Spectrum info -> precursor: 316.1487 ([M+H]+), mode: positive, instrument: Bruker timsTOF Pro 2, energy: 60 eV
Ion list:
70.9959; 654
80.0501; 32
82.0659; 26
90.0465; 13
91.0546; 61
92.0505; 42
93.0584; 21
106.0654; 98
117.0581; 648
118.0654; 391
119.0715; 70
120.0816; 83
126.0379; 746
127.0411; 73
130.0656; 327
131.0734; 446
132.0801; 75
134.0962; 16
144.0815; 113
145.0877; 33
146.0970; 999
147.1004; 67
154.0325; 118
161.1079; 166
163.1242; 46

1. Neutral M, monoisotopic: 315.1405
2. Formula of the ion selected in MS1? C17H22N3OS+
3. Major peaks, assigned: 146.0970 C10H12N+; 126.0379 C6H8NS+; 117.0581 C8H7N+
4. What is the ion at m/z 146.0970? C10H12N+
5. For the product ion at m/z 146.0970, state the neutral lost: C7H10N2OS
6. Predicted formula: C17H21N3OS
7. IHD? 9
8. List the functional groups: amide; pyridine; piperidine; thiazole
9. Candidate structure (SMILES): CCc1nc(CC(=O)N2CCC(c3ccccn3)CC2)cs1
10. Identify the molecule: 2-(2-ethyl-1,3-thiazol-4-yl)-1-[4-(pyridin-2-yl)piperidin-1-yl]ethan-1-one
